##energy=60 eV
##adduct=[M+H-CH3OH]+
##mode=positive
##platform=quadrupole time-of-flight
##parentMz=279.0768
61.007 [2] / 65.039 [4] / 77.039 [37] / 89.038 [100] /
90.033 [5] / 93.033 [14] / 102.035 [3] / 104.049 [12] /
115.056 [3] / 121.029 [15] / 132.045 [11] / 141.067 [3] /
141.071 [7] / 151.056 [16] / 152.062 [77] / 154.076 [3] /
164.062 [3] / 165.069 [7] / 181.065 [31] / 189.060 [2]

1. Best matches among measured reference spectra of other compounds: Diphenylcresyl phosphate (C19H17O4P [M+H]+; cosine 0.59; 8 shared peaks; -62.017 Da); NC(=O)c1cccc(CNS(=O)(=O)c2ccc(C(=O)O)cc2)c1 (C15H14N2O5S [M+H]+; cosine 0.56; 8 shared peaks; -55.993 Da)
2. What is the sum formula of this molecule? C17H14N2O4
3. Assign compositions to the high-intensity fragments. 181.065 C13H9O+; 152.062 C12H8+; 151.056 C12H7+; 121.029 C7H5O2+; 93.033 C6H5O+; 89.038 C7H5+; 77.039 C6H5+; 65.039 C5H5+
4. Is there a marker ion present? 77.039 = phenyl
5. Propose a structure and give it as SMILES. COC(=O)c1ccccc1COc1ccccc1-c1nnco1
6. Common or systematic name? methyl 2-{[2-(1,3,4-oxadiazol-2-yl)phenoxy]methyl}benzoate
